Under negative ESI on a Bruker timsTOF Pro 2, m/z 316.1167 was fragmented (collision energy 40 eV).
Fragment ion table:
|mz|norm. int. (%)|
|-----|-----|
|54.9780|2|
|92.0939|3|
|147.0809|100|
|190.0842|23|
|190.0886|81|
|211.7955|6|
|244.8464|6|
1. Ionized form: [M-H]-
2. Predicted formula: C15H18F3NO3
3. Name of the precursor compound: 5,6-dimethyl-N-(4,4,4-trifluoro-3-hydroxybutyl)-2,3-dihydro-1-benzofuran-2-carboxamide
4. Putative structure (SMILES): Cc1cc2c(cc1C)OC(C(=O)NCCC(O)C(F)(F)F)C2
